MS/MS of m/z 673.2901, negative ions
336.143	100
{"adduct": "[2M-H]-", "formula": "C18H21F2NO3", "groups": "carboxylic acid; amide; benzene ring; aryl fluoride", "smiles": "O=C(O)C1CCC(NC(=O)C2(c3c(F)cccc3F)CCC2)CC1", "instrument": "Bruker timsTOF Pro 2", "collision_energy": "20 eV", "ccs": "251.8"}
